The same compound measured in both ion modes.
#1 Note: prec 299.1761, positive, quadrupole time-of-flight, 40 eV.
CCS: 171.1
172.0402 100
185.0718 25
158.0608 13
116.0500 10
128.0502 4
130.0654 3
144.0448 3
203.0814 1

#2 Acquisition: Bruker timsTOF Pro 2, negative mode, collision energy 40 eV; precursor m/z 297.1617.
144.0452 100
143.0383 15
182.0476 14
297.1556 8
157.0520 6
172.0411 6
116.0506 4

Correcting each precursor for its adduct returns 298.1688 from 299.1761 as [M+H]+; 298.1690 from 297.1617 as [M-H]-.
- Give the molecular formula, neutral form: C18H22N2O2
- Fragmentation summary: from the [M+H]+ precursor, 185.0718 C11H9N2O+, 172.0402 C10H6NO2+, 130.0654 C9H8N+, 128.0502 C9H6N+, 116.0500 C8H6N+
- Structure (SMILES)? CN(C(=O)c1cc2ccccc2[nH]c1=O)C1CCCCCC1
